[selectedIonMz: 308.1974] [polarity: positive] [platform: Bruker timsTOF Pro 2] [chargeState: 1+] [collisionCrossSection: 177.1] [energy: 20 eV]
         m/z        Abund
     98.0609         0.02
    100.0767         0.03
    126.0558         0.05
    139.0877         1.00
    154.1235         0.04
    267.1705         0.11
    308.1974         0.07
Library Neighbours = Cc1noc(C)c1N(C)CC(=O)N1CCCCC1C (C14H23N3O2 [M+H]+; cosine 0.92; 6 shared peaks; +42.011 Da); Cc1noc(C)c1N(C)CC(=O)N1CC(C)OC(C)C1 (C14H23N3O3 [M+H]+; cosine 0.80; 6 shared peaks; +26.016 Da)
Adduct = [M+H]+
Formula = C16H25N3O3
Fragments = 154.1235 C9H16NO+, 139.0877 C7H11N2O+, 126.0558 C6H8NO2+
Smiles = C(C(=O)N1CCOC2CCCCC21)N(C)c1c(C)noc1C
